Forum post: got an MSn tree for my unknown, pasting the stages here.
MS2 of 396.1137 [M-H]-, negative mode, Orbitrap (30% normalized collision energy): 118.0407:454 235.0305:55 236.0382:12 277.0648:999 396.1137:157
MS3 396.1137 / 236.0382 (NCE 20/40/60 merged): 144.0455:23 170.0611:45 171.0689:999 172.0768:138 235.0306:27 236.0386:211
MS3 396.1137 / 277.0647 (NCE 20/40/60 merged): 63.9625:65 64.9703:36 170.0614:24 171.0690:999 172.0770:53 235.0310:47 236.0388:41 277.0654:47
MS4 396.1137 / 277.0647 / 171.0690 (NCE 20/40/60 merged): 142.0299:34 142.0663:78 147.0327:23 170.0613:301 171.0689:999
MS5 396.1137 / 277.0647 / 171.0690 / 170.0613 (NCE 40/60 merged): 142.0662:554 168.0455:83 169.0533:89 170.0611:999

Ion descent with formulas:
C19H18N5O3S-, minus C8H8N4 gives C11H10NO3S-
C19H18N5O3S-, minus C6H5N3 gives C13H13N2O3S-, minus C2H4NO2S gives C11H9NO-, minus H gives C11H8NO-
Question: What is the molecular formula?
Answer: C19H19N5O3S
Question: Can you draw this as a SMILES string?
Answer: c12c3cc(S(=O)(=O)NC(C)c4nnc5ccccn45)cc1CC(=O)N2CCC3
